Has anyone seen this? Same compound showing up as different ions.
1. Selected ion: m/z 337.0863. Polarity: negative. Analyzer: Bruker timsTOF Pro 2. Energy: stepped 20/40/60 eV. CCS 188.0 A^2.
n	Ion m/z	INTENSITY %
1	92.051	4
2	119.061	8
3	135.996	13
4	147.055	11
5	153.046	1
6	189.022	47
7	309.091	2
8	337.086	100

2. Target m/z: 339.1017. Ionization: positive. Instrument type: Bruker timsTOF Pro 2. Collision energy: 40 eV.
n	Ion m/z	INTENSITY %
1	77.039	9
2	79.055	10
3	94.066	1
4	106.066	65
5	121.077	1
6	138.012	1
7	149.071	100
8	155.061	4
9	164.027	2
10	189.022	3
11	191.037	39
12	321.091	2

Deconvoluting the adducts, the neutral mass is 338.0936 from 337.0863 as [M-H]-; 338.0944 from 339.1017 as [M+H]+.
{"formula": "C18H15ClN4O", "fragments": "from the [M-H]- precursor, 189.022 C10H6ClN2-, 147.055 C8H7N2O-, 119.061 C7H7N2-, 92.051 C6H6N-", "name": "2-(4-chlorophenyl)-N-[(5-methylpyridin-3-yl)methyl]pyrimidine-4-carboxamide", "smiles": "Cc1cncc(CNC(=O)c2ccnc(-c3ccc(Cl)cc3)n2)c1"}
